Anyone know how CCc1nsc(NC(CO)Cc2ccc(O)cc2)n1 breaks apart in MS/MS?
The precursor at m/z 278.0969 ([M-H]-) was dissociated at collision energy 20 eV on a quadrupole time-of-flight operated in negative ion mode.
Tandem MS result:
high (>30%): m/z 128.029
mid (5-30%): m/z 131.050; 149.060; 191.082; 278.097
low (<5%): m/z 130.023
Ion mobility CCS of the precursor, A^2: 167.4
